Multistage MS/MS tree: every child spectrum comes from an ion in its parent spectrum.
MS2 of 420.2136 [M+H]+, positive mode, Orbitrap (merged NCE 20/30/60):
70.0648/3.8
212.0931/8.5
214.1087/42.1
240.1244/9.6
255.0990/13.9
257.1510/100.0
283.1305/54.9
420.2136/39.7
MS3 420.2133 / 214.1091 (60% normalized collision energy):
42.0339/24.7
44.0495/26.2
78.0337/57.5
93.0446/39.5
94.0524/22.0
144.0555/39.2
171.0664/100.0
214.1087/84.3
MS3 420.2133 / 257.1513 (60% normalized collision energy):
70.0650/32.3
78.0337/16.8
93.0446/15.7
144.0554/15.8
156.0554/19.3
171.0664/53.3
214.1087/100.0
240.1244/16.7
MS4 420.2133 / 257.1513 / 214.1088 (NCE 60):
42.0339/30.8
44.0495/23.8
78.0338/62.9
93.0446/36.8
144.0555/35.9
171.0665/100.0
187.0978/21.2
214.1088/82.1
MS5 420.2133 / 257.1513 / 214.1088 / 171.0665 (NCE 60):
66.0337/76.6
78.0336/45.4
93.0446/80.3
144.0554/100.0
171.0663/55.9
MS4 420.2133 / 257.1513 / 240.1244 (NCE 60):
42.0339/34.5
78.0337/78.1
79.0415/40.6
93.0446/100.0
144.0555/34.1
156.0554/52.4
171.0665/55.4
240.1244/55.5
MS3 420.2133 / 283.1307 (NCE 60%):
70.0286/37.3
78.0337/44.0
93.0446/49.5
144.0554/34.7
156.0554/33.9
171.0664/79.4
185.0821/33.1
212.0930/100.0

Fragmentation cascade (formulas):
C22H26N7O2+, minus C11H14N2O2 gives C11H12N5+
C22H26N7O2+, minus C9H9NO2 gives C13H17N6+, minus C2H5N gives C11H12N5+, minus C2H5N gives C9H7N4+
C22H26N7O2+, minus C9H9NO2 gives C13H17N6+, minus H3N gives C13H14N5+
C22H26N7O2+, minus C8H11NO gives C14H15N6O+
Formula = C22H25N7O2
Smiles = CCOc1ccccc1NC(=O)N1CCN(c2ccc(Nc3cccnc3)nn2)CC1
